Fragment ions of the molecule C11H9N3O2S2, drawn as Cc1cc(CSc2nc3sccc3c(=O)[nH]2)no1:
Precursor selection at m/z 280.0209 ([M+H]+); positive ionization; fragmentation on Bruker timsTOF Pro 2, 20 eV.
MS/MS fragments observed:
data:
  - {mz: 96.0456, intensity: 125}
  - {mz: 138.0017, intensity: 892}
  - {mz: 139.9965, intensity: 62}
  - {mz: 150.9967, intensity: 95}
  - {mz: 167.9586, intensity: 26}
  - {mz: 182.9671, intensity: 46}
  - {mz: 196.9842, intensity: 414}
  - {mz: 198.9780, intensity: 30}
  - {mz: 218.0381, intensity: 182}
  - {mz: 238.0098, intensity: 148}
  - {mz: 247.0416, intensity: 67}
  - {mz: 280.0210, intensity: 1000}
